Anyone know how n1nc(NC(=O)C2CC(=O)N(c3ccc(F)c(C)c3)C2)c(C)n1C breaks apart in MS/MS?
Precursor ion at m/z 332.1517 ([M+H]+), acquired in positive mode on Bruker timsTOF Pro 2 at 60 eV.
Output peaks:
big peaks (above 30% of base peak): 109.0454 138.0721 | mid-size peaks (5-30%): 83.0293 85.0761 111.0605 113.0738 122.0408 124.0564 125.0663 136.0561 149.0645 151.0434
CCS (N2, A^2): 179.8
